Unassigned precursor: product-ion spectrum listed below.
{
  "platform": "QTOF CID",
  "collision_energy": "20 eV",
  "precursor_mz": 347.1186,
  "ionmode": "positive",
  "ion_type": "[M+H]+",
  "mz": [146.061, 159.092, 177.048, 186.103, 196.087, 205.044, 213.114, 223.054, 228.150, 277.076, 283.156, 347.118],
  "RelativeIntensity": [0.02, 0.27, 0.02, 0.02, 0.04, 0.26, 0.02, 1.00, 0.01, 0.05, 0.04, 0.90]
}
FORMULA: C16H18N4O3S
SMILES: Cc1cccc(-n2ccnc2S(=O)(=O)Cc2noc(C(C)C)n2)c1
NAME: 3-({[1-(3-methylphenyl)-1H-imidazol-2-yl]sulfonyl}methyl)-5-(propan-2-yl)-1,2,4-oxadiazole
